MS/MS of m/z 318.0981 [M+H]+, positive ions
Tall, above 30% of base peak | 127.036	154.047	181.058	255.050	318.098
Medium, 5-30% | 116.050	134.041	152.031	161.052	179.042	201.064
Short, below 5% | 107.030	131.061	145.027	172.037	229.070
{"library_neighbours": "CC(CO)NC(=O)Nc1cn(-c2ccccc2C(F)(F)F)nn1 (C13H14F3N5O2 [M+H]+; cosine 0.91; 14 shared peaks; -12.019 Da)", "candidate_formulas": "C8H17ClFN5O5 (+1.9 ppm), C12H11F4N5O (+2.7 ppm), C14H12FN5O3 (-5.0 ppm), C9H15F4N5OS (-7.9 ppm); 52 CHNOPSFCl formulas within 10 ppm", "formula": "C12H11F4N5O", "fragments": "255.050 C10H6F3N4O+, 107.030 C7H4F+", "smiles": "O=C(NCCF)Nc1cn(-c2ccccc2C(F)(F)F)nn1", "instrument": "Bruker timsTOF Pro 2", "collision_energy": "20/40/60 eV combined", "ccs": "164.2"}
